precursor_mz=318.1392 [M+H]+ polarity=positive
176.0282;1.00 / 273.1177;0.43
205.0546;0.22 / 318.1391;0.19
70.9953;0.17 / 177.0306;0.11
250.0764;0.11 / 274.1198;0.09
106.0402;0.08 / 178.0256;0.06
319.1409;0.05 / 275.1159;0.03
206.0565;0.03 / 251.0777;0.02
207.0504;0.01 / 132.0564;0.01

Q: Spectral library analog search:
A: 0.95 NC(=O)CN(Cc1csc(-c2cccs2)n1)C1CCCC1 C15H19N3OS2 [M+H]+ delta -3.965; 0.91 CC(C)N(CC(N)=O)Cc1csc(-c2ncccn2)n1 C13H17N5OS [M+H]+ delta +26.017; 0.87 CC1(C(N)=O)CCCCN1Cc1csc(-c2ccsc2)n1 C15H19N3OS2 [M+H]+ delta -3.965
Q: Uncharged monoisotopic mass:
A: 317.1310
Q: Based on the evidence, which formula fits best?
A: C15H19N5OS
Q: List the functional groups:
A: amide; tertiary amine; thiazole; pyrimidine
Q: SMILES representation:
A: NC(=O)CN(Cc1csc(-c2ncccn2)n1)C1CCCC1
Q: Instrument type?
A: Bruker timsTOF Pro 2
Q: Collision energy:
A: stepped 20/40/60 eV
Q: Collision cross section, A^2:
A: 172.4
